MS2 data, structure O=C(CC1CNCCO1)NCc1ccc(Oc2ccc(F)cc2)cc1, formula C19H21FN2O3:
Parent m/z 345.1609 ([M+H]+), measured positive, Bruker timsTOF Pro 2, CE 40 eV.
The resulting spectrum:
big peaks (over 30%): m/z 201.072 [C13H10FO+]
mid-size peaks (5 to 30%): m/z 173.077 [C12H10F+],153.070 [C12H9+]
small peaks (up to 5%): m/z 152.062 [C12H8+]
Ion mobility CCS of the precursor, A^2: 193.2
